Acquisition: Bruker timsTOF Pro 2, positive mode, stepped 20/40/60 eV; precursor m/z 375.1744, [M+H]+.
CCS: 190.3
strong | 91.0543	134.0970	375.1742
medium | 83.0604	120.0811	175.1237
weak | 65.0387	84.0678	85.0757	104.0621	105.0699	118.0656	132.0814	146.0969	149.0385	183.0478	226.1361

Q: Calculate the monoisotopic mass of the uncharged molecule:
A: 374.1664
Q: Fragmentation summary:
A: 183.0478 C9H11O2S+, 175.1237 C11H15N2+, 134.0970 C9H12N+, 120.0811 C8H10N+, 105.0699 C8H9+, 91.0543 C7H7+, 84.0678 C4H8N2+, 83.0604 C4H7N2+
Q: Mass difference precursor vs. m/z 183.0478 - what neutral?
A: C11H16N2O
Q: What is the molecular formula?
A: C20H26N2O3S
Q: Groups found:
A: methoxy, tertiary amine, sulfonamide, benzene ring, piperazine
Q: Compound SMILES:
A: COc1cc(C)c(C)cc1S(=O)(=O)N1CCN(Cc2ccccc2)CC1
